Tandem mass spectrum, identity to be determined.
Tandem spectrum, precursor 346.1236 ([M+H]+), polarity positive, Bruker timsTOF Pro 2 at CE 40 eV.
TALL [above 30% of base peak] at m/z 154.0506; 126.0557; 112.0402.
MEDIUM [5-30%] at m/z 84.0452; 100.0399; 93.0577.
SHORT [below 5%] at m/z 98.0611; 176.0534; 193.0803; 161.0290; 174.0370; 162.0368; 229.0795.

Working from [M+H]+: M = 346.1236 - 1.0073 = 345.1163 Da.
Accurate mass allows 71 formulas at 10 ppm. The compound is C17H19N3O3S (+4.7 ppm, 10 rings plus double bonds).
Candidate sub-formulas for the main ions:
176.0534 C10H10NS+, loss of C7H10N2O3
154.0506 C7H8NO3+, loss of C10H12N2S
126.0557 C6H8NO2+, loss of C11H12N2OS
112.0402 C5H6NO2+, loss of C12H14N2OS
100.0399 C4H6NO2+, loss of C13H14N2OS
98.0611 C5H8NO+, loss of C12H12N2O2S
93.0577 C6H7N+, loss of C11H13N2O3S
84.0452 C4H6NO+, loss of C13H14N2O2S
The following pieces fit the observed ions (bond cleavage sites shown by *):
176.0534 *CC(C)c1nc2ccccc2s1
154.0506 *C(=O)CCN1C(=O)CCC1=O
126.0557 *CCN1C(=O)CCC1=O
112.0402 *CN1C(=O)CCC1=O
Conclusion: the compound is CC(CNC(=O)CCN1C(=O)CCC1=O)c1nc2ccccc2s1, formula C17H19N3O3S.
